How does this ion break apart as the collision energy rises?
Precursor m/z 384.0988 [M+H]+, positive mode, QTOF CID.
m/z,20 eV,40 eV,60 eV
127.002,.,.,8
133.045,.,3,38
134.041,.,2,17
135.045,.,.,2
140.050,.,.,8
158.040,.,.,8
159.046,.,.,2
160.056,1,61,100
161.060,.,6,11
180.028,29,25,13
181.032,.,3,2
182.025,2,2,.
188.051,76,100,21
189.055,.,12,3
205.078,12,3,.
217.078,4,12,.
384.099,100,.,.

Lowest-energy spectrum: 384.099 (C20H16F2N3OS+) on top. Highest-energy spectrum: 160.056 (C10H7FN+) on top.
- Assigned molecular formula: C20H15F2N3OS
- Elucidated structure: Cc1nc2cc(F)ccc2cc1C(=O)NCCc1nc2cc(F)ccc2s1
